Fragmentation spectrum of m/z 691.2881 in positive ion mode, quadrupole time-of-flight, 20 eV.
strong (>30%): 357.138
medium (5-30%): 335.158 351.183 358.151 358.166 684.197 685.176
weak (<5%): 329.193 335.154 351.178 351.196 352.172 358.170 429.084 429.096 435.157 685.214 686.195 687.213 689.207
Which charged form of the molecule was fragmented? [2M+Na]+. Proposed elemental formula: C15H21F3N2O3.
